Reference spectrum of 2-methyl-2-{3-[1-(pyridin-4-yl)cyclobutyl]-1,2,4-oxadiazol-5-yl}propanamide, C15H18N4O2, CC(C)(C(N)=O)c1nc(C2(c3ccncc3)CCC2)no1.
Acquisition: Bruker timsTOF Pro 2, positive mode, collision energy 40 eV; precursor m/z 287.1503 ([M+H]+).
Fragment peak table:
       m/z         RA
---------------------
    86.061        112
   131.061       1000
   146.072        582
   147.056        249
   200.082        205
   214.098        274
   215.106        619
   259.120        854
